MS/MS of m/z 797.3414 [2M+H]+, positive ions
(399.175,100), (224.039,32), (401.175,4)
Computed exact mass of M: 398.1664
Which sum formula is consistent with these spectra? C22H26N2O3S
Note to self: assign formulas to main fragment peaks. 224.039 C10H10NO3S+
Connectivity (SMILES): CC(C)(C)C1CN(C(=O)c2ccc(N3CCCS3(=O)=O)cc2)c2ccccc21
Compound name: 2-[4-(3-tert-butyl-2,3-dihydro-1H-indole-1-carbonyl)phenyl]-1lambda6,2-thiazolidine-1,1-dione
MS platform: Bruker timsTOF Pro 2
Collision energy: 60 eV
Collision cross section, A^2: 281.7
